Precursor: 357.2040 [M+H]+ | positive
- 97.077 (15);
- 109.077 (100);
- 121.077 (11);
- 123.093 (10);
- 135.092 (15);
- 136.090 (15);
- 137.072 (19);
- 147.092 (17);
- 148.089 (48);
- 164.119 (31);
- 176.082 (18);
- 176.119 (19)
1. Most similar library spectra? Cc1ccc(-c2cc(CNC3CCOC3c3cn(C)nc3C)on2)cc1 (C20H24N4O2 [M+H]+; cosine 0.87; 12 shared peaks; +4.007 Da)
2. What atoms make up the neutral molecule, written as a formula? C18H24N6O2
3. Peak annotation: 164.119 C9H14N3+; 148.089 C8H10N3+; 109.077 C6H9N2+
4. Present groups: secondary amine; pyrazole
5. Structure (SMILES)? Cc1c(-c2cc(CNC3CCOC3c3cnn(C)c3C)on2)cnn1C
6. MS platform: Bruker timsTOF Pro 2
7. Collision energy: 40 eV
8. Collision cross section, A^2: 180.3
